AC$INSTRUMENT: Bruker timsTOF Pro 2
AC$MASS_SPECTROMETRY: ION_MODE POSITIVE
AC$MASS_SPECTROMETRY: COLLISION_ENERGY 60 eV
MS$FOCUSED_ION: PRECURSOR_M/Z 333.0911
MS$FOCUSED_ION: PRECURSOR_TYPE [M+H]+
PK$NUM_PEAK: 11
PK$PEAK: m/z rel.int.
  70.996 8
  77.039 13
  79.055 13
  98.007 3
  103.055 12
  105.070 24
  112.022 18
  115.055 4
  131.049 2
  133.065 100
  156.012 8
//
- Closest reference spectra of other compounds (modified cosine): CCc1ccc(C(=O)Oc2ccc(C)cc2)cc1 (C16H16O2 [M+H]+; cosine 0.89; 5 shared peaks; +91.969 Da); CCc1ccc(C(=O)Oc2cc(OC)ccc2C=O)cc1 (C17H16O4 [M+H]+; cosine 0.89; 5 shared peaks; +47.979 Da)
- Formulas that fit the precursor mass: C15H14FN4O2P (-0.1 ppm), C16H16N2O4S (+2.2 ppm), C15H18ClFO5 (+3.4 ppm), C14H13FN6OS (-5.2 ppm), C15H19F2O2PS (+8.1 ppm); 88 CHNOPSFCl formulas within 10 ppm
- Formula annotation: C16H16N2O4S
- Double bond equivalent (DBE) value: 10
- Connectivity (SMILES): O=C(O)Cc1csc(CNC(=O)Cc2ccc3c(c2)CCO3)n1
